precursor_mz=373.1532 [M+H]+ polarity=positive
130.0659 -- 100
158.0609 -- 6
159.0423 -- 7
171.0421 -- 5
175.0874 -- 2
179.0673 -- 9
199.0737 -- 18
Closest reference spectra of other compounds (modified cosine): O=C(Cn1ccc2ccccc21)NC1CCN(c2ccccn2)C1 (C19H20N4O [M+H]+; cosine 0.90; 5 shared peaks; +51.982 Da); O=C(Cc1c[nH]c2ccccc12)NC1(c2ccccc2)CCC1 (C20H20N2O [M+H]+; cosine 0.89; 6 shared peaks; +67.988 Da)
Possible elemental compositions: C17H31Cl2FOS (+0.7 ppm), C13H26F2N4O2S2 (-1.6 ppm), C21H19F3N2O (+2.6 ppm), C17H34Cl2S2 (-5.3 ppm); 93 CHNOPSFCl formulas within 10 ppm
Identify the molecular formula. C21H19F3N2O
Translate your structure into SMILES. O=C(Cc1c[nH]c2ccccc12)NC1(c2cccc(C(F)(F)F)c2)CCC1
Instrument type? Bruker timsTOF Pro 2
Collision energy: 40 eV
Collision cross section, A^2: 184.1
